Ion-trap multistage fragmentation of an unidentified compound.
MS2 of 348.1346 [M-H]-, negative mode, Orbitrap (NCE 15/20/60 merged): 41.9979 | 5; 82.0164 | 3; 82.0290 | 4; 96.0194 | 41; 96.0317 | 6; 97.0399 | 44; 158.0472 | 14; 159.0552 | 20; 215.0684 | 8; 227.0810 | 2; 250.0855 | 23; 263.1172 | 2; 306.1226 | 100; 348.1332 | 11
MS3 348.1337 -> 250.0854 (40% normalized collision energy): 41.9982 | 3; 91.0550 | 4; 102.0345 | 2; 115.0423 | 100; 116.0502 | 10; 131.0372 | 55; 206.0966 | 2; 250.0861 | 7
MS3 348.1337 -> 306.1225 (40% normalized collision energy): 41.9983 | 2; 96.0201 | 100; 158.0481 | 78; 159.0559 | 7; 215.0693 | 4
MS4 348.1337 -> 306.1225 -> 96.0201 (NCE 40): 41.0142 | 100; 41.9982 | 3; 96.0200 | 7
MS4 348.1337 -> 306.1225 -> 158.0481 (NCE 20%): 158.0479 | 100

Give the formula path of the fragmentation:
C20H18N3O3- -(C4H6N2O)-> C16H12NO2-
C20H18N3O3- -(C2H2O)-> C18H16N3O2- -(C9H10NO)-> C9H6N2O-
{"formula": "C20H19N3O3", "smiles": "Cc1cc(NC(=O)C(Cc2ccccc2)NC(=O)c2ccccc2)no1"}
